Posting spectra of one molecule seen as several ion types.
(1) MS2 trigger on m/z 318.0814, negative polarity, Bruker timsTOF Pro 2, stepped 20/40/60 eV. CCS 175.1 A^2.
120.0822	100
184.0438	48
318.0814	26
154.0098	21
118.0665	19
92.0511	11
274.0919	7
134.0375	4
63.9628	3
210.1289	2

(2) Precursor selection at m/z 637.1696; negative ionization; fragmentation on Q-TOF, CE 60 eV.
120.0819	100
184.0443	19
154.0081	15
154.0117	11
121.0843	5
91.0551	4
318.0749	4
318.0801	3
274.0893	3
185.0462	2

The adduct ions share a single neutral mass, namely 319.0887 from 318.0814 as [M-H]-; 319.0884 from 637.1696 as [2M-H]-.
Q: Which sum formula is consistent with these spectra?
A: C16H17NO4S
Q: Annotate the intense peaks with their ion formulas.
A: from the [M-H]- precursor, 184.0438 C8H10NO2S-, 154.0098 C7H6O2S-, 120.0822 C8H10N-, 118.0665 C8H8N-, 92.0511 C6H6N-
Q: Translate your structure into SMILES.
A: CCN(c1ccccc1)S(=O)(=O)c1cc(C(=O)O)ccc1C
